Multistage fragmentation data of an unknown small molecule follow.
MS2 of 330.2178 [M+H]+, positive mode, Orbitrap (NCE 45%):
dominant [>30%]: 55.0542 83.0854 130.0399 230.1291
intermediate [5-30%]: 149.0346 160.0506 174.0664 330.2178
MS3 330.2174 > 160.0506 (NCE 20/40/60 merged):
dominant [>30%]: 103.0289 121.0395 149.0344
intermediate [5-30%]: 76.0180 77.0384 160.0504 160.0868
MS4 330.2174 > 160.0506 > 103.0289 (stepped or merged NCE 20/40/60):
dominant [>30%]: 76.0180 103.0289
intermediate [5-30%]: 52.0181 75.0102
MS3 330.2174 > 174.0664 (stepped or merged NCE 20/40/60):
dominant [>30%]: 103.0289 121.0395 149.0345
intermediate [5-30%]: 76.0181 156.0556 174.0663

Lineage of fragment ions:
C19H28N3O2+ -(C11H22O)-> C8H6N3O+ -(C2H3NO)-> C6H3N2+
C19H28N3O2+ -(C10H20O)-> C9H8N3O+
Assigned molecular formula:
C19H27N3O2
Translate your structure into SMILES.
CC(C)CC1COC(c2cccc(C3=NC(CC(C)C)CO3)n2)=N1
